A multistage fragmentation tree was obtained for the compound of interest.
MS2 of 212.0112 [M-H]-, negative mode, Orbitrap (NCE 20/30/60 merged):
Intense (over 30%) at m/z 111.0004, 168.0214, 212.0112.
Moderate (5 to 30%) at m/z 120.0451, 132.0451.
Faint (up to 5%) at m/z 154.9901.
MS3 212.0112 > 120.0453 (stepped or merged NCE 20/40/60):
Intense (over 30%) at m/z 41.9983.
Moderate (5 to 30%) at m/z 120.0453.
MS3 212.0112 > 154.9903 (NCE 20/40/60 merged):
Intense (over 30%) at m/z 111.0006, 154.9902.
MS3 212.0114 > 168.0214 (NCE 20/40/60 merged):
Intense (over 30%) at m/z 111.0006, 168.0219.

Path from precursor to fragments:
C9H7ClNO3- -(C2HClO2)-> C7H6NO-
C9H7ClNO3- -(C2H3NO)-> C7H4ClO2-
C9H7ClNO3- -(CO2)-> C8H7ClNO-
Elemental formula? C9H8ClNO3
Ontology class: Organic acids and derivatives / Carboxylic acids and derivatives
Structure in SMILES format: O=C(O)CNC(=O)c1ccc(Cl)cc1
